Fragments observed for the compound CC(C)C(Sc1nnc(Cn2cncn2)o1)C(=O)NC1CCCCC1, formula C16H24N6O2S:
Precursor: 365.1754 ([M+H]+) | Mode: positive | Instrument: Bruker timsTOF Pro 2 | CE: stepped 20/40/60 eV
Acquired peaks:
≤ 5 %: 168.0521,296.1425
5–30 %: 182.1546,126.0917,266.0717,184.0288,70.0404,214.1261
> 30 %: 83.0859,365.1756,283.0976,206.1043
CCS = 192.4
